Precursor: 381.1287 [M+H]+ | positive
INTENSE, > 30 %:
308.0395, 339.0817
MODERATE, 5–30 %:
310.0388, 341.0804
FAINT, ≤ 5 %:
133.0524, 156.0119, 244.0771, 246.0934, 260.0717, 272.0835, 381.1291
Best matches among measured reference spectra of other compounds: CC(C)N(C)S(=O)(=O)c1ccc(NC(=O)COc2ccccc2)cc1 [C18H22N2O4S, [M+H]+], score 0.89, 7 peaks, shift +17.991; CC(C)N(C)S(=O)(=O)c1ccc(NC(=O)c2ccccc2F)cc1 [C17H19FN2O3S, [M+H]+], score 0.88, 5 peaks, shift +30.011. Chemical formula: C18H21FN2O4S. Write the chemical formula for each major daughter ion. 339.0817 C15H16FN2O4S+; 308.0395 C14H11FNO4S+; 244.0771 C14H11FNO2+. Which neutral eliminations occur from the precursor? C3H6 (propene) to 339.0817. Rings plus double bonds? 9. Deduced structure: c1(OCC(=O)Nc2ccc(S(=O)(=O)N(C)C(C)C)cc2)ccccc1F. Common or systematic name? 2-(2-fluorophenoxy)-N-{4-[methyl(propan-2-yl)sulfamoyl]phenyl}acetamide. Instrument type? Bruker timsTOF Pro 2. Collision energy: 20 eV. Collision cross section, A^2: 193.6.
